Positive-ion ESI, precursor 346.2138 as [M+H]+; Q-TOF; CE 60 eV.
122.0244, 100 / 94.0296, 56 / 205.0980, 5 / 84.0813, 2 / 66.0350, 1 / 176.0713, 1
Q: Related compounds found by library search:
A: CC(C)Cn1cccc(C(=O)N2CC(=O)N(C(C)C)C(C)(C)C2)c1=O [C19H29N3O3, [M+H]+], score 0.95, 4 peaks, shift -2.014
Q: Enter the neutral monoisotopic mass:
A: 345.2052
Q: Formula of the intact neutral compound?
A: C19H27N3O3
Q: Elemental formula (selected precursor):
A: C19H28N3O3+
Q: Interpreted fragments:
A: 205.0980 C11H13N2O2+; 122.0244 C6H4NO2+; 94.0296 C5H4NO+
Q: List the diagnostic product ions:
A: 84.0813 = tetrahydropyridinium (piperidine type)
Q: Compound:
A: 1-[2-(cyclohexyloxy)pyridine-4-carbonyl]-N-methylpiperidine-2-carboxamide
Q: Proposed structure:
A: C1CCCC(C(=O)NC)N1C(=O)c1ccnc(OC2CCCCC2)c1
